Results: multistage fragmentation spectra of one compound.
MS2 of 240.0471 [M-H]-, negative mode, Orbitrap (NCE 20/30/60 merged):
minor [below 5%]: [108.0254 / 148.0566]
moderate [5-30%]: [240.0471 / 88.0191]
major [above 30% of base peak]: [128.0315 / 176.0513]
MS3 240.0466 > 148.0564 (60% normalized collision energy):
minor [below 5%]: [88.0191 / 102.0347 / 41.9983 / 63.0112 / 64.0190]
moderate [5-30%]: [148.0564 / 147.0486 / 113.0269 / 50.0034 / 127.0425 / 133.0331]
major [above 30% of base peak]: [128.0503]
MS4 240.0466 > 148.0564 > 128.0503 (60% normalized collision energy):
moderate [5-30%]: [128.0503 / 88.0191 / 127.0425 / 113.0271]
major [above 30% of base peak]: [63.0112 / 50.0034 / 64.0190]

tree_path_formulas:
C11H8F2NO3- -(C2HFO3)-> C9H7FN- -(FH)-> C9H6N-
{"formula": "C11H9F2NO3", "smiles": "C(=O)(Nc1c(F)cccc1F)C1(C(=O)O)CC1"}
